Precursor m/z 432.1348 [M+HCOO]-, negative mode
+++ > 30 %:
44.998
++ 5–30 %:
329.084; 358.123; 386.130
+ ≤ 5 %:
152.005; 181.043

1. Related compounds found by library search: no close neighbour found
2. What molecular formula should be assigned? C18H21N5O3S
3. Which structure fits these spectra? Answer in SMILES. c1(-c2ccc(OCC)c(OC)c2)nc(-c2cn(CC(=O)NCC)nn2)cs1
4. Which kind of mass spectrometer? Orbitrap ID-X
5. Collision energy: NCE 20
